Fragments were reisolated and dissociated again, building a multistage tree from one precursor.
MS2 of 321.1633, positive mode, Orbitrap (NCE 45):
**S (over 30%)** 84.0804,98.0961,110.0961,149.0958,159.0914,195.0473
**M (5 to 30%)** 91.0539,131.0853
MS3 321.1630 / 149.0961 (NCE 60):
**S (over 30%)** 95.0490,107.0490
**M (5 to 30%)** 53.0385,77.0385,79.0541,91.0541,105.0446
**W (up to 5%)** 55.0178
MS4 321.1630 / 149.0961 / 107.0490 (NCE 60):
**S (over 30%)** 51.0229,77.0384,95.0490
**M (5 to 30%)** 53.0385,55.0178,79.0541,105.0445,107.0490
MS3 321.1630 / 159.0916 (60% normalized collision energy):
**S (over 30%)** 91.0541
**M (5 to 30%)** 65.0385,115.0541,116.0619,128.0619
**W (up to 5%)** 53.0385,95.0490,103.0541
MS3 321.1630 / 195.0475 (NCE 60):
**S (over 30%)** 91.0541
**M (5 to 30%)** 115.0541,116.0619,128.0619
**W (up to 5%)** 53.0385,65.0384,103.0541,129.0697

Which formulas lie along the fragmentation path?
C17H25N2O2S+, minus C7H14N2 gives C10H11O2S+
{"adduct": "[M+H]+", "formula": "C17H24N2O2S", "smiles": "O=S(=O)(c1ccc2c(c1)CCCC2)N1CC(N2CCCC2)C1"}
